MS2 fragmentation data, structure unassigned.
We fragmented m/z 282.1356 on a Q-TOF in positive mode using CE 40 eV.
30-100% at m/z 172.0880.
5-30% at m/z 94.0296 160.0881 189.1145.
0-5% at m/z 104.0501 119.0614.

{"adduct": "[M+H]+", "formula": "C15H15N5O", "smiles": "c1cc[nH]c1C(=O)NCCc1nc(-c2ccccc2)n[nH]1"}
